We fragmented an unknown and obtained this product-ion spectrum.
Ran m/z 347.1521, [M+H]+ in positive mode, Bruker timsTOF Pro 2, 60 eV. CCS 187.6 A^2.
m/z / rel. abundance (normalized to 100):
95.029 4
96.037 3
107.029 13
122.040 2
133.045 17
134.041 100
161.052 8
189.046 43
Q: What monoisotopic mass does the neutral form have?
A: 346.1441
Q: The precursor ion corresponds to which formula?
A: C17H20FN4O3+
Q: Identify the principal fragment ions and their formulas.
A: 189.046 C10H6FN2O+, 161.052 C9H6FN2+, 95.029 C6H4F+
Q: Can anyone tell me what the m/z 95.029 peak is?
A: C6H4F+
Q: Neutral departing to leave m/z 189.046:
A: C7H14N2O2
Q: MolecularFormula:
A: C17H19FN4O3
Q: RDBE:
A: 10
Q: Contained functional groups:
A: amide; carbamate; benzene ring; piperazine; pyrazole; aryl fluoride
Q: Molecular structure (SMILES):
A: CCOC(=O)N1CCN(C(=O)c2cc(-c3ccc(F)cc3)[nH]n2)CC1
